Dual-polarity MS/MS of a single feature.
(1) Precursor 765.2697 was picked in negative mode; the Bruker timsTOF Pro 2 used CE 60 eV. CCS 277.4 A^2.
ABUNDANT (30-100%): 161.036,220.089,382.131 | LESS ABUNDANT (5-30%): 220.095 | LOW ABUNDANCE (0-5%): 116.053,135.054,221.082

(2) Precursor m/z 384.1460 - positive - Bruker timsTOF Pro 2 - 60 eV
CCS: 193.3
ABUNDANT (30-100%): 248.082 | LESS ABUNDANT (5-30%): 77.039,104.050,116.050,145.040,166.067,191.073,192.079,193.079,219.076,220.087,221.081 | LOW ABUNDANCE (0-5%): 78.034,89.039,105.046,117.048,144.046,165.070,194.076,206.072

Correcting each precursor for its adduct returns 383.1385 from 765.2697 as [2M-H]-, 383.1387 from 384.1460 as [M+H]+.
{"formula": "C22H17N5O2", "fragments": "from the [M+H]+ precursor, 248.082 C15H10N3O+, 220.087 C14H10N3+, 145.040 C8H5N2O+, 104.050 C7H6N+, 77.039 C6H5+", "name": "N-(4-carbamoylphenyl)-1-phenyl-3-(pyridin-3-yl)-1H-pyrazole-4-carboxamide", "smiles": "NC(=O)c1ccc(NC(=O)c2cn(-c3ccccc3)nc2-c2cccnc2)cc1"}
